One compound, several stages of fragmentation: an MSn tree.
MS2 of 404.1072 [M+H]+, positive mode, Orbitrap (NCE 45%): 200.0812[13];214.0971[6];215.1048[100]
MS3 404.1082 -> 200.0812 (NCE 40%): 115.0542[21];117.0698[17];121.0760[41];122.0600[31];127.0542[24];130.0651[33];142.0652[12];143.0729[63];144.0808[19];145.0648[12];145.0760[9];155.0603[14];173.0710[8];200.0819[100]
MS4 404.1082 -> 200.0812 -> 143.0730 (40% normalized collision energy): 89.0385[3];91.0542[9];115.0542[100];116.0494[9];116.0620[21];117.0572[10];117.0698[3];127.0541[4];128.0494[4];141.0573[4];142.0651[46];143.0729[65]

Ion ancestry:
C19H19FN3O4S+ -(C8H9FO3S)-> C11H10N3O+
FORMULA	C19H18FN3O4S
SMILES	COc1ccc(-c2ccc(C)c(NS(=O)(=O)c3ccc(OC)c(F)c3)c2)nn1
